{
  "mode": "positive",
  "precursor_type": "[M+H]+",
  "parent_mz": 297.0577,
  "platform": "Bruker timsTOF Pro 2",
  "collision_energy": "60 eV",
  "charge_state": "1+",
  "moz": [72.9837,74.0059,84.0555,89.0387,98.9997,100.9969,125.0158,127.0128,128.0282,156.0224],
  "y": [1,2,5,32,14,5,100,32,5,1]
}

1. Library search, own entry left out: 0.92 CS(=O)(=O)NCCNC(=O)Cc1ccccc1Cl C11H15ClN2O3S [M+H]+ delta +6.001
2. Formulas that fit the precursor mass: C7H10F2N6O3S (+0.4 ppm), C12H13ClN4OS (+1.9 ppm), C9H13FN2O6S (+8.7 ppm), C7H15F3N2O3S2 (+9.5 ppm); 62 CHNOPSFCl formulas within 10 ppm
3. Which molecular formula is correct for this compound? C12H13ClN4OS
4. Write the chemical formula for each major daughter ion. 128.0282 C4H6N3S+; 125.0158 C7H6Cl+; 89.0387 C7H5+
5. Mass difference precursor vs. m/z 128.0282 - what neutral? C8H8ClNO
6. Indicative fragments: 125.0158 = chlorobenzyl
7. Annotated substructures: amide, thioether, benzene ring, aryl chloride
8. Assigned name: N-[(4-chlorophenyl)methyl]-2-[(4-methyl-4H-1,2,4-triazol-3-yl)sulfanyl]acetamide
9. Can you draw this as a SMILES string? Cn1cnnc1SCC(=O)NCc1ccc(Cl)cc1
